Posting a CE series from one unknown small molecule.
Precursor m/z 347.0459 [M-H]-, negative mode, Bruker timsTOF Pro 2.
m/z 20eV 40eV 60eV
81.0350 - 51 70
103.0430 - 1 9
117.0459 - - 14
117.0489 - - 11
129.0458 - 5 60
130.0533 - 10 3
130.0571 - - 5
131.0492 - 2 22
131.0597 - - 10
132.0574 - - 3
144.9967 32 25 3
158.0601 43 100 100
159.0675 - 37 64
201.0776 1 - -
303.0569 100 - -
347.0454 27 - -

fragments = 303.0569 C13H11N4O3S-, 159.0675 C8H7N4-, 144.9967 C5H5O3S-, 129.0458 C8H5N2-, 81.0350 C5H5O-
formula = C14H12N4O5S
smiles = Cc1oc(C(=O)O)cc1S(=O)(=O)Nc1ccc(-c2nnc[nH]2)cc1
